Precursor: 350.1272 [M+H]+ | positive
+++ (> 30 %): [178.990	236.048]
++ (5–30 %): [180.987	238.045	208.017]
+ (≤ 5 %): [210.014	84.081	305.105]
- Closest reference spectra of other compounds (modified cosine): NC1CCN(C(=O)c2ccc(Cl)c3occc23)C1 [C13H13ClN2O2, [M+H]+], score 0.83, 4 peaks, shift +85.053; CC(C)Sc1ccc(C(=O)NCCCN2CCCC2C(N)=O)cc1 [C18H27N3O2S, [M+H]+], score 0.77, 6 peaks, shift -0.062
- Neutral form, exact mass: 349.1193
- Possible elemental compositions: C17H20ClN3O3 (+1.7 ppm), C14H27Cl2F2NS (-2.9 ppm), C13H13F2N9O (-3.4 ppm), C12H20FN5O4S (-6.0 ppm), C21H20NO2P (-9.3 ppm); 83 CHNOPSFCl formulas within 10 ppm
- Identify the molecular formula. C17H20ClN3O3
- Parent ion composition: C17H21ClN3O3+
- Structure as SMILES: NC(=O)C1CCCN1CCCNC(=O)c1cc2cc(Cl)ccc2o1
- Instrument: Bruker timsTOF Pro 2
- Which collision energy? 40 eV
- CCS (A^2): 186.5
